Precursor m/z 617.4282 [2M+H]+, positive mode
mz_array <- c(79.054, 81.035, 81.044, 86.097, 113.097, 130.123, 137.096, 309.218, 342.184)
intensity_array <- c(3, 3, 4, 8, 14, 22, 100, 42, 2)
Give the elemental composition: C17H28N2O3
Exercise: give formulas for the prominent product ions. 309.218 C17H29N2O3+; 137.096 C9H13O+; 130.123 C7H16NO+; 113.097 C7H13O+; 86.097 C5H12N+
In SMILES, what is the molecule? CC(NC(=O)NC(c1ccco1)C(C)(C)C)C1CCOCC1
Record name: 3-[1-(furan-2-yl)-2,2-dimethylpropyl]-1-[1-(oxan-4-yl)ethyl]urea
Which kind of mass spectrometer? Bruker timsTOF Pro 2
Energy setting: 40 eV
Collision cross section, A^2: 248.5
